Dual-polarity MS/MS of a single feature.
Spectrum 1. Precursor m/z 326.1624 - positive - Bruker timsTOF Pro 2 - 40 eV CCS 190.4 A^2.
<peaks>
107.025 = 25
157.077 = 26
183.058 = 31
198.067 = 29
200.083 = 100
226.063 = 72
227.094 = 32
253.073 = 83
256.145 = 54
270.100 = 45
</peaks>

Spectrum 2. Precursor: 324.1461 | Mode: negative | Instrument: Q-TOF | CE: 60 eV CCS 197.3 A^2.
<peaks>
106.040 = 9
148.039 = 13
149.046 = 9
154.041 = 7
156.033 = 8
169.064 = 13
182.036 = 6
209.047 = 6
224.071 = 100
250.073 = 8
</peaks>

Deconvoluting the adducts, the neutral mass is 325.1551 from 326.1624 as [M+H]+; 325.1534 from 324.1461 as [M-H]-.
{"formula": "C17H19N5O2", "fragments": "from the [M-H]- precursor, 250.073 C13H8N5O-; 209.047 C11H5N4O-; 149.046 C6H5N4O-; 106.040 C5H4N3-", "smiles": "CCC(C)NC(=O)c1ccc(Nc2ncnc3onc(C)c23)cc1"}
